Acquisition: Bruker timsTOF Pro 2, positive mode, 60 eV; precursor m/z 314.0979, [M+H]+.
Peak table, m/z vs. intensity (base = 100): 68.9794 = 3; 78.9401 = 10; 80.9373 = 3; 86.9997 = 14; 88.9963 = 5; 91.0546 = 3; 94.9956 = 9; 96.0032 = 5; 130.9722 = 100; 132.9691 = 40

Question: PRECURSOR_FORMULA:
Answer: C15H21ClNO2S+
Question: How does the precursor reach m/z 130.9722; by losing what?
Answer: C10H17NO2
Question: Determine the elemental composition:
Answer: C15H20ClNO2S
Question: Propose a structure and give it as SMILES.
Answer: CN(Cc1ccc(Cl)s1)C(=O)CC1CC(O)C12CCC2
Question: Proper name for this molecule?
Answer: N-[(5-chlorothiophen-2-yl)methyl]-2-{3-hydroxyspiro[3.3]heptan-1-yl}-N-methylacetamide
